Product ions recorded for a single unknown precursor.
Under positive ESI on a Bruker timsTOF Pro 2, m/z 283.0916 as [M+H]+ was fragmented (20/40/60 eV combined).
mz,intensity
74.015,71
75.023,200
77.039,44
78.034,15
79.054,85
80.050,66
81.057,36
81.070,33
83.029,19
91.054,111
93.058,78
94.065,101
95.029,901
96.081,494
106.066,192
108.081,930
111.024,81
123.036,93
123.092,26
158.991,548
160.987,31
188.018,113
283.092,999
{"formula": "C13H15FN2O2S", "smiles": "N#CCCN(CC1CC1)S(=O)(=O)c1ccccc1F"}
